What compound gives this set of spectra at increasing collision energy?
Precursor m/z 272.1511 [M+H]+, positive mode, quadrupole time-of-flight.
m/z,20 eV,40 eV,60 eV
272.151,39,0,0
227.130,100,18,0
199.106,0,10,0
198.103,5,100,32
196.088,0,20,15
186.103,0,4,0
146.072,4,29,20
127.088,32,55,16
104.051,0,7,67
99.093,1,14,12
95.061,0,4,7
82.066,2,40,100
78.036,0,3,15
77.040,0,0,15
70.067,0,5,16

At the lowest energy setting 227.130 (C13H15N4+) is the base peak; at the highest, 82.066 (C5H8N+) is.
FRAGMENTS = 227.130 C13H15N4+; 198.103 C12H12N3+; 196.088 C12H10N3+; 146.072 C8H8N3+; 127.088 C6H11N2O+; 99.093 C5H11N2+; 82.066 C5H8N+; 78.036 C5H4N+
FORMULA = C14H17N5O
SMILES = NC(=O)CN1CCCC1c1nc(-c2ccccc2)n[nH]1
